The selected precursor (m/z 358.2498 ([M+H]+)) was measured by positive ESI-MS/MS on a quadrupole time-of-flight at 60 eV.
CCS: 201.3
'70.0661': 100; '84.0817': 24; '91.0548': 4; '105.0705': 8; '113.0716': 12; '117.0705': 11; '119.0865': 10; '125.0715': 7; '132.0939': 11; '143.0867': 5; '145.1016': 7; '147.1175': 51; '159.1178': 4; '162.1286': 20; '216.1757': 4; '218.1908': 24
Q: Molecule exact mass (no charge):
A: 357.2416
Q: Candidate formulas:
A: C12H33FN7O2P (+2.2 ppm), C21H31N3O2 (+2.5 ppm), C11H32FN9OS (-2.6 ppm), C18H35ClF3N (+4.2 ppm), C18H32F5N (-8.3 ppm); 21 CHNOPSFCl formulas within 10 ppm
Q: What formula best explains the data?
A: C21H31N3O2
Q: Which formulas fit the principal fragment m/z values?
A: 218.1908 C15H24N+; 162.1286 C11H16N+; 147.1175 C11H15+; 132.0939 C10H12+; 117.0705 C9H9+; 113.0716 C5H9N2O+; 84.0817 C5H10N+; 70.0661 C4H8N+
Q: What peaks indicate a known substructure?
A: 84.0817 = tetrahydropyridinium (piperidine type); 70.0661 = pyrrolinium (proline/pyrrolidine immonium)
Q: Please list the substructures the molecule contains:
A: amide, urea, benzene ring, piperidine, pyrrolidine
Q: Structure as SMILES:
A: CC(C)(C)c1ccc(C2CCN(C(=O)C3CCCN3C(N)=O)CC2)cc1
Q: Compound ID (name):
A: (2S)-2-[4-(4-tert-butylphenyl)piperidine-1-carbonyl]pyrrolidine-1-carboxamide
